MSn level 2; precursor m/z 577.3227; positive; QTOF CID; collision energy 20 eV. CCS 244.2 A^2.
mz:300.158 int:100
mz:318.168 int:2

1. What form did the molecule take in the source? [2M+Na]+
2. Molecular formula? C16H23NO3
3. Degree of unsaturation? 6
